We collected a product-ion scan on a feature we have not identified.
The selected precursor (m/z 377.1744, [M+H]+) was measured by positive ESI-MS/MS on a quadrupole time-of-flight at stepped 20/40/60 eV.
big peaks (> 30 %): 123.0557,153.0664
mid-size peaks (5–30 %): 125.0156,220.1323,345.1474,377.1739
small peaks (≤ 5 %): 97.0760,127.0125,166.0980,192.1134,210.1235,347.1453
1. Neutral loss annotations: CH4O (methanol) to 345.1474
2. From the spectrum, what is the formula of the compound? C19H25ClN4O2
3. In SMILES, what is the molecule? COCc1nn(C)cc1C(=O)N1CCCN(Cc2ccc(Cl)cc2)CC1
